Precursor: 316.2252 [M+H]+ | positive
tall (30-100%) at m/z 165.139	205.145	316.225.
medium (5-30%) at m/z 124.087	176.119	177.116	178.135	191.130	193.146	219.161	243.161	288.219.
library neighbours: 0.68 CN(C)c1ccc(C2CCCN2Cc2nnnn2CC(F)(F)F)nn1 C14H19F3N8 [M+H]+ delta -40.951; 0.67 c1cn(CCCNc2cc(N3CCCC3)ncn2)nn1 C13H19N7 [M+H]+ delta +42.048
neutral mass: 315.2171
candidate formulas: C18H28F3N (+1.7 ppm), C16H25N7 (+2.5 ppm), C15H30ClN5 (-3.3 ppm), C20H29NO2 (-6.0 ppm), C13H29N7S (-8.2 ppm); 10 CHNOPSFCl formulas within 10 ppm
formula: C16H25N7
groups: tertiary amine; pyrrolidine
smiles: c1(C2CCCN2Cc2c(C)nnn2CC)ccc(N(C)C)nn1
name: 6-{1-[(1-ethyl-4-methyl-1H-1,2,3-triazol-5-yl)methyl]pyrrolidin-2-yl}-N,N-dimethylpyridazin-3-amine
instrument: Bruker timsTOF Pro 2
collision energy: 20 eV
ccs: 169.6
